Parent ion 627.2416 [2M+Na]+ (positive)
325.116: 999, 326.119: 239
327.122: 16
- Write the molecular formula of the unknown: C16H18N2O4
- Which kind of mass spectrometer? Bruker timsTOF Pro 2
- Which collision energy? 20/40/60 eV combined
- CCS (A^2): 229.2
